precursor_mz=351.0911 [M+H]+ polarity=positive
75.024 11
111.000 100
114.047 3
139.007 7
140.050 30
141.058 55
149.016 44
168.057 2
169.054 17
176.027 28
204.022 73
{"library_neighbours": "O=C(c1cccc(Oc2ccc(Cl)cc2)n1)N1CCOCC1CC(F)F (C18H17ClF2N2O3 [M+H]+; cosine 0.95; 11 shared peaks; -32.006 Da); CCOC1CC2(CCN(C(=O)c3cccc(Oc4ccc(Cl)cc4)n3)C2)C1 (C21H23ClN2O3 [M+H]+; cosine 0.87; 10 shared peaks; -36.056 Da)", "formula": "C17H16ClFN2O3", "groups": "amide, alcohol, benzene ring, pyridine, pyrrolidine, aryl chloride", "smiles": "O=C(c1cccc(Oc2ccc(Cl)cc2)n1)N1CCC(F)(CO)C1", "instrument": "Bruker timsTOF Pro 2", "collision_energy": "60 eV", "ccs": "183.4"}
